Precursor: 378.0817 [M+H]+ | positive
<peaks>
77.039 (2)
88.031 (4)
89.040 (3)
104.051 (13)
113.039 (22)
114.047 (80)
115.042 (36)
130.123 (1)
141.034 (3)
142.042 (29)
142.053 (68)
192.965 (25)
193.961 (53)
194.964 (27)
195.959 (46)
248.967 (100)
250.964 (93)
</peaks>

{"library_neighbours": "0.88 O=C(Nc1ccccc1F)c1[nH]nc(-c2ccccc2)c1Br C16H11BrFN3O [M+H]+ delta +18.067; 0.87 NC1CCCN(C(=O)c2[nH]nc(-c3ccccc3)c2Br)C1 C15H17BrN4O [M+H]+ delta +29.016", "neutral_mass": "377.0739", "formula": "C17H20BrN3O2", "fragments": "248.967 C10H6BrN2O+, 142.053 C9H6N2+", "groups": "amide; benzene ring; pyrazole; aryl bromide", "smiles": "c1cccc(-c2n[nH]c(C(=O)N(CC)CC3CCOC3)c2Br)c1", "instrument": "Bruker timsTOF Pro 2", "collision_energy": "60 eV", "ccs": "178.6"}
